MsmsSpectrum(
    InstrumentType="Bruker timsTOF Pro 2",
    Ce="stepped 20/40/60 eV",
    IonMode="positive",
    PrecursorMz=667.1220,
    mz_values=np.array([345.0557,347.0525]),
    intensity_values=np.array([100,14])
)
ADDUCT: [2M+Na]+
FORMULA: C11H18N2O5S2
